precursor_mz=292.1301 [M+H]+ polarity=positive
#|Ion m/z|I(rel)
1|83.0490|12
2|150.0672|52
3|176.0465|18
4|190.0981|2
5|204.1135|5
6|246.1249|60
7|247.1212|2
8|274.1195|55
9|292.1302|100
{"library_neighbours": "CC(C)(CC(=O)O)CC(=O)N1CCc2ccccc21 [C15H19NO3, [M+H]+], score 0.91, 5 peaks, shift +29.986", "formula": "C14H17N3O4", "fragments": "274.1195 C14H16N3O3+; 246.1249 C13H16N3O2+; 176.0465 C8H6N3O2+; 150.0672 C7H8N3O+; 83.0490 C5H7O+", "neutral_losses": "H2O (water) to 274.1195; CH2O2 (formic acid (or H2O + CO)) to 246.1249", "smiles": "Cc1noc2ncc(NC(=O)CC(C)(C)CC(=O)O)cc12", "instrument": "Bruker timsTOF Pro 2", "collision_energy": "20 eV", "ccs": "237.2"}
